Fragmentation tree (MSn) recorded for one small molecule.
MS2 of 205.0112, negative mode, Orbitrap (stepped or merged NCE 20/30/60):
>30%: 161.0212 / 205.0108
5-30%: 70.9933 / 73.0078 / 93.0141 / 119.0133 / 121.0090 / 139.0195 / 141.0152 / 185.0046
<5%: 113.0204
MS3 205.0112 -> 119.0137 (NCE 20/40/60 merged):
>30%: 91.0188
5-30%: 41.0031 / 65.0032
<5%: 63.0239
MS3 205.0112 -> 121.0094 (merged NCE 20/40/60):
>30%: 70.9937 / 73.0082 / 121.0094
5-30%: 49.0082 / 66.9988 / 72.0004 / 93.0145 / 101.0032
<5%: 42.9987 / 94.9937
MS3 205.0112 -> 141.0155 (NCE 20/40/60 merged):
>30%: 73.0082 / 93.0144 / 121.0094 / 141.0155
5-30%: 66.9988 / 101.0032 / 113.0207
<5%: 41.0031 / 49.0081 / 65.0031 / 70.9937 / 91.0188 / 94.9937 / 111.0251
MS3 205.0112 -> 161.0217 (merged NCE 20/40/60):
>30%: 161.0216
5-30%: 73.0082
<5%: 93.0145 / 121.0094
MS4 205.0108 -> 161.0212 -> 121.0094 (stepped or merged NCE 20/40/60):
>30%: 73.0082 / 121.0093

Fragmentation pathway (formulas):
C8H4F3O3- -(CHF3O)-> C7H3O2-
C8H4F3O3- -(CH2F2O2)-> C7H2FO-
C8H4F3O3- -(CHFO2)-> C7H3F2O-
C8H4F3O3- -(CO2)-> C7H4F3O- -(F2H2)-> C7H2FO-
- which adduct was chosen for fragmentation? [M-H]-
- Empirical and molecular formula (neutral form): C8H5F3O3
- SMILES: FC(F)(F)c1ccc(C(=O)O)cc1O
